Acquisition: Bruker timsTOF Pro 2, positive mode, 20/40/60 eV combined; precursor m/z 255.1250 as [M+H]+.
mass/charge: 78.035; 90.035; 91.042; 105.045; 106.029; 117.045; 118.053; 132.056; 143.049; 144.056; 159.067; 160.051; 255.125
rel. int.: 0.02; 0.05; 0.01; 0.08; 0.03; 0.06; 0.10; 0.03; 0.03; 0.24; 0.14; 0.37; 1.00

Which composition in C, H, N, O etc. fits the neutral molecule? C14H14N4O. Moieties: benzene ring; imidazole. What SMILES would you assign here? c1nc2cc(-c3noc(C4CCCC4)n3)ccc2[nH]1.
